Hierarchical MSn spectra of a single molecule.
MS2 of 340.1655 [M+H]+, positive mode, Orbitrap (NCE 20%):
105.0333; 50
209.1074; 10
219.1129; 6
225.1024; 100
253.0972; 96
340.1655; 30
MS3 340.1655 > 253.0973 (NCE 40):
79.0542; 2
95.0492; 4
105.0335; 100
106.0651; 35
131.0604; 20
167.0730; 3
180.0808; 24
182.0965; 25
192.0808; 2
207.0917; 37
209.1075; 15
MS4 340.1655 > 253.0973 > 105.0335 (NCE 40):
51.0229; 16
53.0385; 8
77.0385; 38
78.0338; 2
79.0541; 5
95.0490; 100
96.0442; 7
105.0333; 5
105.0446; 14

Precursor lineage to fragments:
C19H22N3O3+ -(C4H9NO)-> C15H13N2O2+ -(C8H8N2O)-> C7H5O+
{"formula": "C19H21N3O3", "smiles": "O=C(NC(Cc1cccnc1)C(=O)NC1CCOC1)c1ccccc1"}
